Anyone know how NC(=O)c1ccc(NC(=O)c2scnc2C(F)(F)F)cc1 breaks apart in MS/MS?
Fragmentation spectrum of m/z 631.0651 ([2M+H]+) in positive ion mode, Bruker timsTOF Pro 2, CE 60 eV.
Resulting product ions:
- major, > 30 %: 233.019; 299.009
